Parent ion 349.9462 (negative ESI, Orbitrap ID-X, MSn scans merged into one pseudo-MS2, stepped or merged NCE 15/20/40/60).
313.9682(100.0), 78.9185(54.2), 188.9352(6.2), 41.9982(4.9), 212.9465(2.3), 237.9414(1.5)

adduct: [M+Cl]-
neutral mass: 314.9767
formula: C9H7BrFN5O2
groups: benzene ring; aryl fluoride; aryl bromide
smiles: c1(N=C(NO)c2nonc2N)ccc(F)c(Br)c1
name: IDO-IN-1
